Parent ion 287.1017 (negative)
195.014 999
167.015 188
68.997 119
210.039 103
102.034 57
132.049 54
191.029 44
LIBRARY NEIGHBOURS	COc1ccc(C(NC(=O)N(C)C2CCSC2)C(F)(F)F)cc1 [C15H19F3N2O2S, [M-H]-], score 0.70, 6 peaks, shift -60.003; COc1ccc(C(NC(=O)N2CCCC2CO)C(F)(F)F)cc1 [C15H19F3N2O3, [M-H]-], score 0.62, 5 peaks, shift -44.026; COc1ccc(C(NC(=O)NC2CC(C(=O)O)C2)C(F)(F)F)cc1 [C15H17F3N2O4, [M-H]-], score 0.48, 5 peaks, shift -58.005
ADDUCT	[M-H]-
FORMULA	C13H15F3N2O2
FRAGMENTS	195.014 C9H3F2NO2-
GROUPS	methoxy, urea, benzene ring, trifluoromethyl
SMILES	C(=O)(NCC=C)NC(c1ccc(OC)cc1)C(F)(F)F
INSTRUMENT	Bruker timsTOF Pro 2
COLLISION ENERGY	40 eV
CCS	165.6
